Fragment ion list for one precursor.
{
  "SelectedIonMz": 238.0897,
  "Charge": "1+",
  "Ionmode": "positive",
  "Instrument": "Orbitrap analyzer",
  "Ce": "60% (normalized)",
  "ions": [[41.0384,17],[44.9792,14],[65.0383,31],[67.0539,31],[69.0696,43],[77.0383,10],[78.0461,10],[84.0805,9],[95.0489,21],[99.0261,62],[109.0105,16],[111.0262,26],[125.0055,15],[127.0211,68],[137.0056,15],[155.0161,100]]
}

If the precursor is [M+H]+, then M = 238.0897 - 1.0073 = 237.0824 Da.
Q: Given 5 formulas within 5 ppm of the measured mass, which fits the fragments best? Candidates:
C12H15NO2S +0.3 ppm, 100%
C10H9F2N5 -0.8 ppm, 51%
C7H16ClN5S +3.9 ppm, 53%
C9H16FNO3S -4.5 ppm, 68%
C9H13F2NO4 +4.9 ppm, 33%
Formula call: C12H15NO2S | +0.3 ppm | RDBE 6
Taking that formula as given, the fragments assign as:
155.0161 C7H7O2S+, loss of C5H9N
127.0211 C6H7OS+, loss of C6H9NO
111.0262 C6H7S+, loss of C6H9NO2
109.0105 C6H5S+, loss of C6H11NO2
99.0261 C5H7S+, loss of C7H9NO2
69.0696 C5H9+, loss of C7H7NO2S
67.0539 C5H7+, loss of C7H9NO2S
65.0383 C5H5+, loss of C7H11NO2S
41.0384 C3H5+, loss of C9H11NO2S
Putative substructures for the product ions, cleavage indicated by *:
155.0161 *Cc1cc(C(=O)O)sc1C*
69.0696 *C1CCCC1
67.0539 *C1CCCC1
Note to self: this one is O=C(O)c1cc2c(s1)CN(C1CCCC1)C2, C12H15NO2S.
